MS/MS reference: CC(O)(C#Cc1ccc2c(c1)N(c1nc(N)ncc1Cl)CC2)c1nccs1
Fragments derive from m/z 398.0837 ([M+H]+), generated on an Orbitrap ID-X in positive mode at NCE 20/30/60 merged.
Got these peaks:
ProductMz:
86.006 128.017 142.065 184.076 185.084 251.065 252.072 263.094 271.075 277.110 313.086 330.082 380.074 398.084
Abundance:
530 395 87 101 127 310 131 313 353 129 788 100 1000 230
ion:
[C3H4NS+] [C5H6NOS+] [C10H8N+] [C12H10NO+] - [C15H11N2S+] [C15H12N2S+] - [C14H12ClN4+] [C16H13N4O+] [C16H14ClN4O+] - [C19H15ClN5S+] [C19H17ClN5OS+]
